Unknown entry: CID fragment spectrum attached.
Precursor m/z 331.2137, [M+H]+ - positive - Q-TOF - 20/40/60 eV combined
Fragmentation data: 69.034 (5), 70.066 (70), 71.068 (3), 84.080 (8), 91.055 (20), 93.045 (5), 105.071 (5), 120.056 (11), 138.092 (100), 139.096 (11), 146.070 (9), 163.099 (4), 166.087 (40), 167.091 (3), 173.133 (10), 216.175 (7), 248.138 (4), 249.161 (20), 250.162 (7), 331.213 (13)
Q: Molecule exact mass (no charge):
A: 330.2056
Q: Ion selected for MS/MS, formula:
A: C18H27N4O2+
Q: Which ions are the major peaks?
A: 249.161 C14H21N2O2+; 166.087 C9H12NO2+; 138.092 C8H12NO+; 91.055 C7H7+; 70.066 C4H8N+
Q: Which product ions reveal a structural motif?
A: 70.066 = pyrrolinium (proline/pyrrolidine immonium)
Q: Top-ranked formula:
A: C18H26N4O2
Q: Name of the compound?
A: 1-(cyclopropylmethyl)-4-{2-[(4-methyl-1H-pyrazol-1-yl)methyl]pyrrolidine-1-carbonyl}pyrrolidin-2-one
Q: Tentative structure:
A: C1C(C(=O)N2CCCC2Cn2cc(C)cn2)CC(=O)N1CC1CC1
